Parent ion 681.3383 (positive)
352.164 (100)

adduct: [2M+Na]+
formula: C18H23N3O3
instrument: Bruker timsTOF Pro 2
collision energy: stepped 20/40/60 eV
ccs: 261.6
